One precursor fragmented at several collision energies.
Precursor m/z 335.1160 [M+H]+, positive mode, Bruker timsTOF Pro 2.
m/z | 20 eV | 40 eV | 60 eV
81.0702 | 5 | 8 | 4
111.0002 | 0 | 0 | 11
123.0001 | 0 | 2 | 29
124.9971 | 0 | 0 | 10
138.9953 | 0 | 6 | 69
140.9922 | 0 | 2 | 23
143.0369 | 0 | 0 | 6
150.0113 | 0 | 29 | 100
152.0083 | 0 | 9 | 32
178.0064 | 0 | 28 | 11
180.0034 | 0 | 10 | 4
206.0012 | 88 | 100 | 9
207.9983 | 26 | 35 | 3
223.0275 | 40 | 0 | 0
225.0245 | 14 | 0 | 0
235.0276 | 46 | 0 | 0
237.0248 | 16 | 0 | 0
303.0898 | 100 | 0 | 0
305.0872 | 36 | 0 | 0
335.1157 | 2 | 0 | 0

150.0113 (C8H5ClN+) becomes the base peak at high energy, while 303.0898 (C16H16ClN2O2+) holds that role at low energy.
FRAGMENTS	303.0898 C16H16ClN2O2+, 235.0276 C11H8ClN2O2+, 223.0275 C10H8ClN2O2+, 206.0012 C10H5ClNO2+, 178.0064 C9H5ClNO+, 150.0113 C8H5ClN+, 111.0002 C6H4Cl+
FORMULA	C17H19ClN2O3
SMILES	COC1CCCC1CNC(=O)c1ncoc1-c1ccccc1Cl
NAME	5-(2-chlorophenyl)-N-[(2-methoxycyclopentyl)methyl]-1,3-oxazole-4-carboxamide
